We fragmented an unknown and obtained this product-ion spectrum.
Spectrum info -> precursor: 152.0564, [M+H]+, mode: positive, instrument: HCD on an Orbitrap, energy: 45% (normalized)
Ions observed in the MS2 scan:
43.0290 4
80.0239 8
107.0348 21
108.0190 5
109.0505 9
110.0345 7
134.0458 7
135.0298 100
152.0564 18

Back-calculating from [M+H]+, 152.0564 - 1.0073 yields a neutral mass of 151.0491 Da.
Candidates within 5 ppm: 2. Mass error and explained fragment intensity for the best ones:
C5H13NS2 +1.2 ppm, 62%
C5H5N5O -1.9 ppm, 100%
Result: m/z 107.0348 explained (C4H3N4+, C5H5N5O); not explained (C5H13NS2).
On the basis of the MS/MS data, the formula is C5H5N5O (-1.9 ppm; 6 rings and double bonds).
Breaking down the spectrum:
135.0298 C5H3N4O+, loss of ammonia (H3N)
134.0458 C5H4N5+, loss of water (H2O)
109.0505 C4H5N4+, loss of CHNO
107.0348 C4H3N4+, loss of CH3NO
Cleavage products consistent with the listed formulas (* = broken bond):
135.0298 *c1[nH]c(=O)nc2nc[nH]c12
The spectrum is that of Isoxanthopterin, C5H5N5O, SMILES Nc1[nH]c(=O)nc2nc[nH]c12.
Be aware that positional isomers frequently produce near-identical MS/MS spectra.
